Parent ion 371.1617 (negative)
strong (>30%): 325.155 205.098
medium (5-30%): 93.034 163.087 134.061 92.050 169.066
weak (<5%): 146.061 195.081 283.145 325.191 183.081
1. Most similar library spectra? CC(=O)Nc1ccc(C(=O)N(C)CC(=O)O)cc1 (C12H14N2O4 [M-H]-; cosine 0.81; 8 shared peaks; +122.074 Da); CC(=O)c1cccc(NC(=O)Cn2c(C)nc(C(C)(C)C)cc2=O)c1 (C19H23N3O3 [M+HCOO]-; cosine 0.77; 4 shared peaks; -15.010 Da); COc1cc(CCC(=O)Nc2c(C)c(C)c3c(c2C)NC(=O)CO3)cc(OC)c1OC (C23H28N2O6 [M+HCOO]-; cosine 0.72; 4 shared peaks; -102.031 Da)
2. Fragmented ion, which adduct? [M+HCOO]-
3. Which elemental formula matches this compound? C19H22N2O3
4. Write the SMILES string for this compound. CC(=O)NCCC(=O)NC(C)c1ccccc1Oc1ccccc1
5. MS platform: Bruker timsTOF Pro 2
6. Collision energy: 20/40/60 eV combined
7. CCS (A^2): 199.1
